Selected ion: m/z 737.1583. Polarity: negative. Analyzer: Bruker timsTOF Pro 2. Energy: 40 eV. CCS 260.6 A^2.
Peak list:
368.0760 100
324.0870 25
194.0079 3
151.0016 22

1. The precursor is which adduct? [2M-H]-
2. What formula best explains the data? C20H16FNO3S
3. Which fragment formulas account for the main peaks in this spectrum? 368.0760 C20H15FNO3S-; 194.0079 C9H5FNOS-; 151.0016 C8H4FS-
4. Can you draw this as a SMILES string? O=C(O)C1CN(C(=O)c2cc3cc(F)ccc3s2)CC1c1ccccc1
5. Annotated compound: (3S,4R)-1-(5-fluoro-1-benzothiophene-2-carbonyl)-4-phenylpyrrolidine-3-carboxylic acid
